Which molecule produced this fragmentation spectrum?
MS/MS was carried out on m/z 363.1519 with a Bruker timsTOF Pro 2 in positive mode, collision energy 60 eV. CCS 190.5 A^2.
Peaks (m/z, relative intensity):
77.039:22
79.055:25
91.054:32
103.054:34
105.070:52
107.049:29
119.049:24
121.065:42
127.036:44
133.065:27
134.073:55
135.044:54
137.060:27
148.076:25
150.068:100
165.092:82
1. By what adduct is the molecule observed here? [M+H]+
2. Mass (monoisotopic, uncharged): 362.1442
3. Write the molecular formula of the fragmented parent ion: C19H21F2N2O3+
4. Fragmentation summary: 135.044 C8H7O2+; 134.073 C9H10O+; 127.036 C7H5F2+; 121.065 C8H9O+; 107.049 C7H7O+; 105.070 C8H9+; 103.054 C8H7+; 91.054 C7H7+
5. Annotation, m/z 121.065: C8H9O+
6. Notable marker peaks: 121.065 = methoxybenzyl, 107.049 = hydroxybenzyl, 91.054 = benzyl/tropylium
7. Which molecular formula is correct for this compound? C19H20F2N2O3
8. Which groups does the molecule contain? methoxy; urea; benzene ring; aryl fluoride
9. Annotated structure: COc1cc2c(cc1OC)CN(C(=O)NCc1cc(F)cc(F)c1)CC2
